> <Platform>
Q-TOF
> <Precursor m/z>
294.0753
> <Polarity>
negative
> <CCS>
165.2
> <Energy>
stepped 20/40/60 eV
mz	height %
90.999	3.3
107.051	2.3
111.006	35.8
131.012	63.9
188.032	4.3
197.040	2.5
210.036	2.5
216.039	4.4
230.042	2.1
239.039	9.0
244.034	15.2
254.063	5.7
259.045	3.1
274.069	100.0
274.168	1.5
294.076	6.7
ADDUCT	[M-H]-
FORMULA	C15H12F3NO2
SMILES	CN(Cc1cccc(O)c1)C(=O)c1ccc(F)c(F)c1F
NAME	2,3,4-trifluoro-N-[(3-hydroxyphenyl)methyl]-N-methylbenzamide
